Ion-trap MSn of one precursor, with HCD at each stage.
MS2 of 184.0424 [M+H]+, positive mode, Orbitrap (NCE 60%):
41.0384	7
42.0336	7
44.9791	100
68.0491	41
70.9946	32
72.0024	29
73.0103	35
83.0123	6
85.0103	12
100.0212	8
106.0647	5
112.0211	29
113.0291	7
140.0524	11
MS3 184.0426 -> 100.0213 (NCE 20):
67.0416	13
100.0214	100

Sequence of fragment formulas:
C8H10NO2S+ -(C4H4O2)-> C4H6NS+
formula: C8H9NO2S
smiles: Cc1nc(C2CC2)sc1C(=O)O
